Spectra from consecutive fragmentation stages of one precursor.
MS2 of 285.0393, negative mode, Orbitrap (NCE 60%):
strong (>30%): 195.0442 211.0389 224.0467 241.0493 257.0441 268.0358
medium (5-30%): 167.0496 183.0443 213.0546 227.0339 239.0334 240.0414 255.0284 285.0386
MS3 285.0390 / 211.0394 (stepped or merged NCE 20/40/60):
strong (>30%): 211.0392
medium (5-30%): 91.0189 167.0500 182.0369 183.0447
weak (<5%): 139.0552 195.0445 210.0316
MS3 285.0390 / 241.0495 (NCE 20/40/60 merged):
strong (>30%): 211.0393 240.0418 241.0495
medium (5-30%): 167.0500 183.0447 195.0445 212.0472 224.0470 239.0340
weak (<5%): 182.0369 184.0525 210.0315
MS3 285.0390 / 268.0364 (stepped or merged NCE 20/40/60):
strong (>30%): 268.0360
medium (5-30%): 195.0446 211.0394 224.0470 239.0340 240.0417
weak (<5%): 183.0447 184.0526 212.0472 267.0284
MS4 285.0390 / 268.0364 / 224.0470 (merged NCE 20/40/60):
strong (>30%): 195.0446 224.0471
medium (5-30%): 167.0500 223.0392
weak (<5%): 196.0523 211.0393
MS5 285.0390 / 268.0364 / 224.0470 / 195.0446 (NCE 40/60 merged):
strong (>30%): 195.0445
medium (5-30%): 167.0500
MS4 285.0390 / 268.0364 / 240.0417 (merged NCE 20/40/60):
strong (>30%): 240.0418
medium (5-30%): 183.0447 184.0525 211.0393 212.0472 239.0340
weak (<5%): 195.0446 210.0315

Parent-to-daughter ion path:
C15H9O6-, minus C2H2O3 gives C13H7O3-
C15H9O6-, minus CO2 gives C14H9O4-
C15H9O6-, minus HO gives C15H8O5-, minus CO2 gives C14H8O3-, minus CHO gives C13H7O2-
C15H9O6-, minus HO gives C15H8O5-, minus CO gives C14H8O4-
{"adduct": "[M-H]-", "formula": "C15H10O6", "class": "Anthraquinones", "name": "Citreorosein", "smiles": "O=C1c2cc(O)cc(O)c2C(=O)c2c(O)cc(CO)cc21", "reported_from": "Hamigera avellanea, Rumex nepalensis and 4 more"}
